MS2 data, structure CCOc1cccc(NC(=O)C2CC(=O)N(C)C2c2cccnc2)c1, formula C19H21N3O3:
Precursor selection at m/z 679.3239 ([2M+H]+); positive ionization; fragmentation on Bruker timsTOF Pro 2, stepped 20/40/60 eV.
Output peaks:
118.0656[0.07]
121.0763[0.23]
203.0826[0.03]
340.1659[1.00]
